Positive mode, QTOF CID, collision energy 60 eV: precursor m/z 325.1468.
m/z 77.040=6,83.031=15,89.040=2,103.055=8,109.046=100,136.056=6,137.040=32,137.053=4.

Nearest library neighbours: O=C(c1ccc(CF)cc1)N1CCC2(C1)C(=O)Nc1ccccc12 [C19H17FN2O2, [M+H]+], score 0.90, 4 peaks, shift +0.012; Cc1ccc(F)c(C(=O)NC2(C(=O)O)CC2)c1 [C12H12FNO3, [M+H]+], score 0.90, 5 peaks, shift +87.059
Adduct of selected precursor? [M+H]+
Which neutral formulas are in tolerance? C18H17FN4O (+2.7 ppm), C13H23F2N2O3P (-5.9 ppm), C17H21FO5 (+6.9 ppm), C13H26ClN2O3P (+7.9 ppm); 43 CHNOPSFCl formulas within 10 ppm
Which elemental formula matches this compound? C18H17FN4O
Precursor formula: C18H18FN4O+
Assign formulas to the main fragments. 137.040 C8H6FO+; 136.056 C8H7FN+; 109.046 C7H6F+
List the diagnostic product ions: 109.046 = fluorobenzyl
Contained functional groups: amide, benzene ring, aryl fluoride
Can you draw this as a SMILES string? Cc1ccc(C(=O)NC(Cn2cncn2)c2ccccc2)cc1F
